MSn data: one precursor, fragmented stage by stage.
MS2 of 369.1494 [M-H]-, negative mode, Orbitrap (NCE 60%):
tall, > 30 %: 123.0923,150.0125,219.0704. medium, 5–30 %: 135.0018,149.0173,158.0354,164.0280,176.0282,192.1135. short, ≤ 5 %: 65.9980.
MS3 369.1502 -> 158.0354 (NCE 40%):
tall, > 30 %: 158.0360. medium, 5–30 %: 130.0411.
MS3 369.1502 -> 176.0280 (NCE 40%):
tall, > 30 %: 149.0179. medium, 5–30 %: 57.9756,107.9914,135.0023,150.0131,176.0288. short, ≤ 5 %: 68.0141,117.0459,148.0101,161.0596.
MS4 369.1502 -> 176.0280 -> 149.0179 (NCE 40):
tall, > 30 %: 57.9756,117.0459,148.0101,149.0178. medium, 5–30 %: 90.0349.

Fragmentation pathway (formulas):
C18H21N6OS- -(C10H17N3S)-> C8H4N3O-
C18H21N6OS- -(C10H15N3O)-> C8H6N3S- -(CHN)-> C7H5N2S-
Q: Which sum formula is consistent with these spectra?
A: C18H22N6OS
Q: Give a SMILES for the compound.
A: CC(C)(C)c1[nH]ncc1C(=O)N1CCN(c2ncnc3sccc23)CC1
